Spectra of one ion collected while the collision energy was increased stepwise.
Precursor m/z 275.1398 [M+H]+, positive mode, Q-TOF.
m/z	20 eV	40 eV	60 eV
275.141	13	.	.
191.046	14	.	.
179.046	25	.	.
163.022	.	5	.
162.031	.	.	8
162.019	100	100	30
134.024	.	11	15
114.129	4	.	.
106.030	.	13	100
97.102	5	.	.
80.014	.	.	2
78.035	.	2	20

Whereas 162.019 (C8H4NO3+) is the most intense fragment under gentle conditions, 106.030 (C6H4NO+) prevails under harsh ones.
Question: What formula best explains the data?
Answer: C15H18N2O3
Question: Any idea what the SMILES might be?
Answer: c12cccc(C(=O)NCC3(C(C)C)CC3)c1[nH]c(=O)o2
